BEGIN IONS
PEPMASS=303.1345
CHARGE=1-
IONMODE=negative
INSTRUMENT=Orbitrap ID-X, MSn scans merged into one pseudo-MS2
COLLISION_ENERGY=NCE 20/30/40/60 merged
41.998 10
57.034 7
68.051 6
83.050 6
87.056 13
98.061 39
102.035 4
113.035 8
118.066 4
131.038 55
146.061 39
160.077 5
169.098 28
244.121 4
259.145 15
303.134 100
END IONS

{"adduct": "[M-H]-", "neutral_mass": "304.1423", "formula": "C16H20N2O4", "precursor_ion": "C16H19N2O4-", "smiles": "CN(Cc1ccc(C(=O)O)cc1)C(=O)CN1CCCCC1=O"}
